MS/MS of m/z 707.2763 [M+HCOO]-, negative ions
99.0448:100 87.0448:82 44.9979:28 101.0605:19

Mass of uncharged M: 662.2786
Neutral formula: C30H46O16
Can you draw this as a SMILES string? CC=C(C)C(=O)OC1C(OC2(COC(=O)CC(C)C)OC(COC(=O)C(C)C)C(OC(C)=O)C2O)OC(COC(C)=O)C(O)C1O
Which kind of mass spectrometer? Orbitrap ID-X
Collision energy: NCE 15%
